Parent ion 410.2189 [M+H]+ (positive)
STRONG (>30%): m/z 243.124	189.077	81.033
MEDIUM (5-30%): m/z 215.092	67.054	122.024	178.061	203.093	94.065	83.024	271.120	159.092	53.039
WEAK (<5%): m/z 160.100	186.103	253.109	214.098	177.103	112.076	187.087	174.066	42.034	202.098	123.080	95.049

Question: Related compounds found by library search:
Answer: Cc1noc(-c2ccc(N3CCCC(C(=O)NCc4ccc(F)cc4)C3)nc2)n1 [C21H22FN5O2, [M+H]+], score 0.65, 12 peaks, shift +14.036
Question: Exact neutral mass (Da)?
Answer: 409.2114
Question: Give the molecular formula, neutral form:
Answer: C22H27N5O3
Question: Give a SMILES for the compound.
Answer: Cc1noc(-c2ccc(N3CCCC(C(=O)NC(C)CCc4ccco4)C3)nc2)n1
Question: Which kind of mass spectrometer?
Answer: Orbitrap ID-X
Question: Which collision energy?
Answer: 60% (normalized)
